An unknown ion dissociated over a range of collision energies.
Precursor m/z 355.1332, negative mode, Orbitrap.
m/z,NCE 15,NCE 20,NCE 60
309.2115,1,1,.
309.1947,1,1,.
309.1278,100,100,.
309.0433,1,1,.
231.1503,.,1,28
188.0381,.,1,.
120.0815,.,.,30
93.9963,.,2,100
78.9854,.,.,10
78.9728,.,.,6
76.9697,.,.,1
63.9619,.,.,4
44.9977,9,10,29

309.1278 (C15H21N2O3S-) rules the low-energy spectrum, and 93.9963 (CH4NO2S-) rules the high-energy one.
1. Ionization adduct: [M+HCOO]-
2. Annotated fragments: 309.1278 C15H21N2O3S-, 231.1503 C14H19N2O-, 120.0815 C8H10N-, 93.9963 CH4NO2S-
3. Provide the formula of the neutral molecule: C15H22N2O3S
4. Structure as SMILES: Cc1cc(C)cc(NC(=O)C2CCN(S(C)(=O)=O)CC2)c1
